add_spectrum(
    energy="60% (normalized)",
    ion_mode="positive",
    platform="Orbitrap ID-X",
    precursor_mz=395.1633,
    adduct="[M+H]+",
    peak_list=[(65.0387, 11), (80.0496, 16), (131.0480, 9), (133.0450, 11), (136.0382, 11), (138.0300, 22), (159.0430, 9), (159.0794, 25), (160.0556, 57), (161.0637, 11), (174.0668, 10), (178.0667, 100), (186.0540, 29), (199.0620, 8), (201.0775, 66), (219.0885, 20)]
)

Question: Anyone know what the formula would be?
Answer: C20H19FN6O2
Question: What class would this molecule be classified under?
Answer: Haloquinolines
Question: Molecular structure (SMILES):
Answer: O=C(NO)c1cnc(N2CC3C(C2)C3NCc2ccc3cc(F)ccc3n2)nc1
Question: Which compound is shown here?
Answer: Nanatinostat
